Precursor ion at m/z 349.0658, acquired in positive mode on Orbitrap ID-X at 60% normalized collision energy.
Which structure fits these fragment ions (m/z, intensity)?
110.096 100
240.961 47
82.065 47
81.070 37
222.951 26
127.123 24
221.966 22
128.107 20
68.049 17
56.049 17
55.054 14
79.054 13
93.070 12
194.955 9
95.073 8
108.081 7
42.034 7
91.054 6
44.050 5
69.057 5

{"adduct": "[M+H]+", "precursor_ion": "C15H18BrN4O+", "formula": "C15H17BrN4O", "class": "Benzene and substituted derivatives / Benzoic acids and derivatives", "smiles": "O=C(NC1CN2CCC1CC2)c1cc(Br)cc2[nH]cnc12"}
